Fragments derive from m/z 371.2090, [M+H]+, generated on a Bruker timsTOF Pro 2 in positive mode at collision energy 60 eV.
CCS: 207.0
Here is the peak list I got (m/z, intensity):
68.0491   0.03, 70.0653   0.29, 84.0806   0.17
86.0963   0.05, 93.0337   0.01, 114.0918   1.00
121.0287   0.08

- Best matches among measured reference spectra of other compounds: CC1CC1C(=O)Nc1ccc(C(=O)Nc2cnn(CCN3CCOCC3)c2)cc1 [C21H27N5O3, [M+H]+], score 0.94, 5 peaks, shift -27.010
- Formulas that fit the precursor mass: C16H34O7S (-2.2 ppm), C20H26N4O3 (+3.3 ppm), C15H32FN2O5P (-4.2 ppm); 54 CHNOPSFCl formulas within 10 ppm
- Formula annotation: C20H26N4O3
- What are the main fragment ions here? 121.0287 C7H5O2+; 114.0918 C6H12NO+; 86.0963 C5H12N+; 84.0806 C5H10N+; 70.0653 C4H8N+
- What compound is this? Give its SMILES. O=C(Nc1cnn(CCN2CCOCC2)c1)c1ccc(OCC2CC2)cc1
